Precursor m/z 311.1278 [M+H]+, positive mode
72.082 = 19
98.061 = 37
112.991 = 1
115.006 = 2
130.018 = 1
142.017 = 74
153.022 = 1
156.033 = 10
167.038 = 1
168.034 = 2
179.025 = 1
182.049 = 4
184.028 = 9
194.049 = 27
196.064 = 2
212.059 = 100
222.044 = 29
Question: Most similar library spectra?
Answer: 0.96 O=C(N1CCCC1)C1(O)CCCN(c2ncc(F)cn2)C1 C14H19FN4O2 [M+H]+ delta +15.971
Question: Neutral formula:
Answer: C14H19ClN4O2
Question: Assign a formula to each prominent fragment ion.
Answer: 222.044 C10H9ClN3O+, 212.059 C9H11ClN3O+, 194.049 C9H9ClN3+, 142.017 C5H5ClN3+, 98.061 C5H8NO+
Question: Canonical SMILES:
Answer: c1nc(N2CCCC(O)(C(=O)N3CCCC3)C2)ncc1Cl
Question: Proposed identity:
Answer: 1-(5-chloropyrimidin-2-yl)-3-(pyrrolidine-1-carbonyl)piperidin-3-ol
Question: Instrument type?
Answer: Bruker timsTOF Pro 2
Question: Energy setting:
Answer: 40 eV
Question: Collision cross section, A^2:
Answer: 168.2
